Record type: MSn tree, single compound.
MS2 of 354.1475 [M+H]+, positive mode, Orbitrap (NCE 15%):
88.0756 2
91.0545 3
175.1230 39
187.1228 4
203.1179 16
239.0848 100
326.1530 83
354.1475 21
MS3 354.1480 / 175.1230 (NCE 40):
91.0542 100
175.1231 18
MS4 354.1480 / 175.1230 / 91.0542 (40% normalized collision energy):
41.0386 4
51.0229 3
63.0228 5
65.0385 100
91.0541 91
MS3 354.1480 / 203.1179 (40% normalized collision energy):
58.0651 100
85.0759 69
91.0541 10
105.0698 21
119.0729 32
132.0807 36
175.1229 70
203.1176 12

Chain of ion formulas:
C16H24N3O4S+, minus C5H9NO4S gives C11H15N2+, minus C4H8N2 gives C7H7+
C16H24N3O4S+, minus C4H9NO3S gives C12H15N2O+
Q: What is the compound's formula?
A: C16H23N3O4S
Q: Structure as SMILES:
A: O=C1NCCCN(S(=O)(=O)N2CCOCC2)C1Cc1ccccc1
Q: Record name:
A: 3-benzyl-4-(morpholine-4-sulfonyl)-1,4-diazepan-2-one
